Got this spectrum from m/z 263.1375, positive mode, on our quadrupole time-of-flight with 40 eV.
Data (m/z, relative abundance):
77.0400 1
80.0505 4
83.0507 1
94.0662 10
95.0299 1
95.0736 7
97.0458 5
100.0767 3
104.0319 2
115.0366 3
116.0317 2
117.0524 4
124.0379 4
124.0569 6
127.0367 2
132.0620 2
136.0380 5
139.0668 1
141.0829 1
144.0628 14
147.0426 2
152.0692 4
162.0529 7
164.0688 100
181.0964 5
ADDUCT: [M+H]+
FORMULA: C12H17F3N2O
SMILES: O=C(NCC12CNCC1(C(F)(F)F)C2)C1CCC1
